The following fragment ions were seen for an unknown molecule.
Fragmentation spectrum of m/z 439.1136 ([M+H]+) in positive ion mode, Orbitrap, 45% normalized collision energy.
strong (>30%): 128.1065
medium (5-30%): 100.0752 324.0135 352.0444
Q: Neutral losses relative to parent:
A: C4H9NO (morpholine) to 352.0444
Q: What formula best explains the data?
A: C22H23BrN4O
Q: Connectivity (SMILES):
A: Brc1ccc(-c2cn3c4ccccc4nc3n2CCCN2CCOCC2)cc1
